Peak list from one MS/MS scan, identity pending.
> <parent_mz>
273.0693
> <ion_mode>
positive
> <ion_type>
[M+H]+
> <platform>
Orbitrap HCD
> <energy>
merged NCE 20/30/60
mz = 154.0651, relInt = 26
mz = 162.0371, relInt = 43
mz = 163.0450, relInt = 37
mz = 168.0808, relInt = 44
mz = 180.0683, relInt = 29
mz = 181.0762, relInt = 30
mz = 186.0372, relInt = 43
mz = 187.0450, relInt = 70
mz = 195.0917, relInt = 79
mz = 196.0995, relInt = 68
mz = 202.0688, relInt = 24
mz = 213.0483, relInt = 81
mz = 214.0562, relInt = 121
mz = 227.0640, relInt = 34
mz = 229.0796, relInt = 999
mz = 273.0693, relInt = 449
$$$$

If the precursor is [M+H]+, then M = 273.0693 - 1.0073 = 272.0620 Da.
The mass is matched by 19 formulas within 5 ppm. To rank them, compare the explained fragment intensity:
C14H12N2O2S +0.3 ppm, 100%
C8H11F3N2O5 +0.1 ppm, 82%
C9H15F2O5P -1.8 ppm, 71%
Evidence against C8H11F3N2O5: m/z 163.0450 is matched only by C9H9NS+ from C14H12N2O2S.
C14H12N2O2S is favoured by the fragmentation data (+0.3 ppm; RDBE 10).
Proposed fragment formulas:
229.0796 C13H13N2S+, loss of carbon dioxide (CO2)
227.0640 C13H11N2S+, loss of formic acid (or H2O + CO) (CH2O2)
214.0562 C12H10N2S+, loss of C2H3O2
213.0483 C12H9N2S+, loss of C2H4O2
163.0450 C9H9NS+, loss of C5H4NO2
162.0371 C9H8NS+, loss of C5H5NO2
Matched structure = 4,6-dimethyl-3-(1H-pyrrol-1-yl)thieno[2,3-b]pyridine-2-carboxylic acid, C14H12N2O2S, Cc1cc(C)c2c(-n3cccc3)c(C(=O)O)sc2n1
